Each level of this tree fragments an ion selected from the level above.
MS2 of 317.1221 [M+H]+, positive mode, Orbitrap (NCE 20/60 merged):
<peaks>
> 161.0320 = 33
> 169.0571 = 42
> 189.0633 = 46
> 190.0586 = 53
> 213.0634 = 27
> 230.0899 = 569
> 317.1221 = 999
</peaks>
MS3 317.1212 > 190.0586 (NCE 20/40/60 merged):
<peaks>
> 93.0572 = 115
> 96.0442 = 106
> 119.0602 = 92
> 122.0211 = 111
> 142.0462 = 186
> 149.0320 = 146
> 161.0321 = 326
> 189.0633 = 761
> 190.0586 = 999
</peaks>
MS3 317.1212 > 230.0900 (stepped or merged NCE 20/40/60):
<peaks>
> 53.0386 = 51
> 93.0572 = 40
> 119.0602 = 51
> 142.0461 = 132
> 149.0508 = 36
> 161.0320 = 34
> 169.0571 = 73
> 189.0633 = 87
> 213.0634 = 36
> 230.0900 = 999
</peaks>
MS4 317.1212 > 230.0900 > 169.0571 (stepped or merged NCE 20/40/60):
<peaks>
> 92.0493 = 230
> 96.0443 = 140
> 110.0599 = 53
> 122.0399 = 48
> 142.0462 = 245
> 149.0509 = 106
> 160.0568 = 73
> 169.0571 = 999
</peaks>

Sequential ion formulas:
C13H16F3N4O2+ -(C6H9NO2)-> C7H7F3N3+
C13H16F3N4O2+ -(C3H5NO2)-> C10H11F3N3+ -(C2H4FN)-> C8H7F2N2+
FORMULA	C13H15F3N4O2
SMILES	C1CN(c2cc(C(F)(F)F)nc(C)n2)CC1N1CCOC1=O
